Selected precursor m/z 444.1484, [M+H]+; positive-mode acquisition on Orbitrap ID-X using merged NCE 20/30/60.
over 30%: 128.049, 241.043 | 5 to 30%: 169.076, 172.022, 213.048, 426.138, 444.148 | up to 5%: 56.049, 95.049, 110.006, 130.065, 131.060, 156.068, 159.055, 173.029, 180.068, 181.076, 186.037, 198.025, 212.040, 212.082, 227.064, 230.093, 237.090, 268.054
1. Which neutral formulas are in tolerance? C24H21N5O2S (-1.1 ppm), C14H27FN5O6PS (+1.7 ppm), C24H18F5N3 (-2.2 ppm), C17H23F5N3O3P (+3.2 ppm), C17H26N5O5PS (+4.3 ppm); 111 CHNOPSFCl formulas within 5 ppm
2. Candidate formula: C24H21N5O2S
3. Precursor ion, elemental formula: C24H22N5O2S+
4. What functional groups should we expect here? amide; benzene ring; thiophene; pyrazole
5. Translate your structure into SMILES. Cc1nn(-c2ccccc2)c2sc(C(=O)Nc3c(C)n(C)n(-c4ccccc4)c3=O)cc12
